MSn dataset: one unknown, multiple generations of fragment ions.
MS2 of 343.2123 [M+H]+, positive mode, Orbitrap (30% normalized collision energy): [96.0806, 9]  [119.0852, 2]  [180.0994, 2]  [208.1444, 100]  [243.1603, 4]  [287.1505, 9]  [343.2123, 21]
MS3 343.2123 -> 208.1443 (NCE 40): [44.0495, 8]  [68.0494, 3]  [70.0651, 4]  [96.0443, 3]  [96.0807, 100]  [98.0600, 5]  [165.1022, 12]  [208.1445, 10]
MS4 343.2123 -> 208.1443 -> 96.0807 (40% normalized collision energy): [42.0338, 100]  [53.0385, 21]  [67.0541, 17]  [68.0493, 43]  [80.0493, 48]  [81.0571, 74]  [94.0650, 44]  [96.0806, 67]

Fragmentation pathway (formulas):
C19H27N4O2+ -(C8H9NO)-> C11H18N3O+ -(C5H8N2O)-> C6H10N+
{"formula": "C19H26N4O2", "smiles": "C(=O)(CN1CCC(c2nnc(C(C)C)o2)CC1)NCc1ccccc1"}
